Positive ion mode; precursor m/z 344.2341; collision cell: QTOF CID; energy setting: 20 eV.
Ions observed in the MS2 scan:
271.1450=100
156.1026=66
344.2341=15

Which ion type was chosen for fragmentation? [M+H]+
Candidate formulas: C20H29N3O2 (+2.5 ppm), C19H34ClNO2 (-2.9 ppm), C15H30ClN7 (+5.0 ppm), C15H27F2N7 (-8.1 ppm); 20 CHNOPSFCl formulas within 10 ppm
Empirical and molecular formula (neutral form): C20H29N3O2
Deduced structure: CCN(CC)C(=O)CCC(=O)N1CCCN2c3ccccc3CC2C1
